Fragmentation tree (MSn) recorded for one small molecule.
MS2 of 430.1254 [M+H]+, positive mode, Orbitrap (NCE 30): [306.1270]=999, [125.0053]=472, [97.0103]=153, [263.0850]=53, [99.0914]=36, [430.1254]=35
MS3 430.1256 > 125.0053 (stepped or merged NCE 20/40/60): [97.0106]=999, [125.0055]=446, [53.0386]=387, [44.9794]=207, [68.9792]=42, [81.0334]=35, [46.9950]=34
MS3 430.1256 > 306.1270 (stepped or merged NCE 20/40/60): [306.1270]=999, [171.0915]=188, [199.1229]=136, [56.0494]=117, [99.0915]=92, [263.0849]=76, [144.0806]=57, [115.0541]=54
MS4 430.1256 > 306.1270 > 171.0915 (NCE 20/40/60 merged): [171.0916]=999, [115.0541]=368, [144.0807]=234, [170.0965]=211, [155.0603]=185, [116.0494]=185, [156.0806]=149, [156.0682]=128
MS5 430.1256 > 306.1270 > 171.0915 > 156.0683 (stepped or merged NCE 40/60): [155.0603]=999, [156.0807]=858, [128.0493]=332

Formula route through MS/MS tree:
C21H24N3O3S2+ -(C15H19N3O2S)-> C6H5OS+
C21H24N3O3S2+ -(C6H4OS)-> C15H20N3O2S+ -(C4H9NO2S)-> C11H11N2+ -(CH3)-> C10H8N2+
{"formula": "C21H23N3O3S2", "smiles": "CC1=C(c2ccccc2)S(=O)(=O)N=C1N1CCCN(C(=O)Cc2cccs2)CC1", "name": "1-[4-(4-METHYL-1,1-DIOXIDO-5-PHENYL-3-ISOTHIAZOLYL)-1,4-DIAZEPAN-1-YL]-2-(2-THIENYL)ETHANONE"}
